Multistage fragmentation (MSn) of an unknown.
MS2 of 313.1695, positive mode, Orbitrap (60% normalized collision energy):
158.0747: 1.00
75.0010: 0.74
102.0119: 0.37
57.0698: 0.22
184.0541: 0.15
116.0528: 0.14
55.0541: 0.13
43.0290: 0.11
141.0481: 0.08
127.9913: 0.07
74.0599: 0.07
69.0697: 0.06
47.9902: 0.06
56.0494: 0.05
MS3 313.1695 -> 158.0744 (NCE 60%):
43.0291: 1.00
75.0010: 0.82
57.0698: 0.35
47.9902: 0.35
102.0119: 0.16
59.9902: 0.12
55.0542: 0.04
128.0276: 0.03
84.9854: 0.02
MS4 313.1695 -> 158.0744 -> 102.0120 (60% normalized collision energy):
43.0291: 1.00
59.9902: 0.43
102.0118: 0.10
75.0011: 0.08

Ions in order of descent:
C14H25N4O2S+ -(C8H13NO2)-> C6H12N3S+ -(C4H8)-> C2H4N3S+
ADDUCT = [M+H]+
FORMULA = C14H24N4O2S
SMILES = C(C)(C)(C)c1nnc(NC(=O)NC2CCOC(C)(C)C2)s1
